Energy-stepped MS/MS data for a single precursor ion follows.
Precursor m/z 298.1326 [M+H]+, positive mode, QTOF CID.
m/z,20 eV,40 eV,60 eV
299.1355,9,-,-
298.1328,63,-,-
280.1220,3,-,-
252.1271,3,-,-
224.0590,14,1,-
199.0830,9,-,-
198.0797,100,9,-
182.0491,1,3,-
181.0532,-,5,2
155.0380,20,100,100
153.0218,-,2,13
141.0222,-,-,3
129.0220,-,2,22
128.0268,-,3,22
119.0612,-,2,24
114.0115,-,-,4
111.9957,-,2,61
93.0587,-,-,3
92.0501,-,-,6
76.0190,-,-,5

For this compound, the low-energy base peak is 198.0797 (C9H13ClN3+) and the high-energy base peak is 155.0380 (C7H8ClN2+).
1. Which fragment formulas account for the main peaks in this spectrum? 224.0590 C10H11ClN3O+, 198.0797 C9H13ClN3+, 155.0380 C7H8ClN2+, 153.0218 C7H6ClN2+, 129.0220 C5H6ClN2+, 119.0612 C7H7N2+, 111.9957 C5H3ClN+
2. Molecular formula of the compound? C14H20ClN3O2
3. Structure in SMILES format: CC(C)C(O)C(=O)N1CCN(c2ncccc2Cl)CC1
